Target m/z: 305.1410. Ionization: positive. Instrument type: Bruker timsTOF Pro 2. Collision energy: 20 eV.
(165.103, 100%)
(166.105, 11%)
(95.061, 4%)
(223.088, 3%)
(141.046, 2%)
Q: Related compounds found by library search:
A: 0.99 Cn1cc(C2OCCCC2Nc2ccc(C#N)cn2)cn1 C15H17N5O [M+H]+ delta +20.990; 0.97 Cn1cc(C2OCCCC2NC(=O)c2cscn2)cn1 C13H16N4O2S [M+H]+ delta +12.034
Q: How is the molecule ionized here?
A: [M+H]+
Q: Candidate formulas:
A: C7H19ClF2N8O (-0.4 ppm), C15H17FN4O2 (+0.6 ppm), C11H23ClF2N2O3 (-9.2 ppm); 36 CHNOPSFCl formulas within 10 ppm
Q: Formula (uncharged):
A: C15H17FN4O2
Q: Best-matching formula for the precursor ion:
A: C15H18FN4O2+
Q: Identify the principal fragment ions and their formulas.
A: 165.103 C9H13N2O+, 95.061 C5H7N2+
Q: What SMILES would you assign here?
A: Cn1cc(C2OCCCC2NC(=O)c2ccc(F)cn2)cn1
